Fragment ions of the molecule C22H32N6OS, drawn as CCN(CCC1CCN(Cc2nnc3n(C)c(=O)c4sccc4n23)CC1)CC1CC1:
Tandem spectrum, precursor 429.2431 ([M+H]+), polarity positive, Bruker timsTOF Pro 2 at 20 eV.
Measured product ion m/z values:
+++ >30%: [223.2175 [C14H27N2+] 330.1388 [C16H20N5OS+] 429.2441 [C22H33N6OS+]]
++ 5-30%: [126.1284 [C8H16N+]]
+ <5%: [219.0342 [C9H7N4OS+] 332.1389]
CCS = 202.4
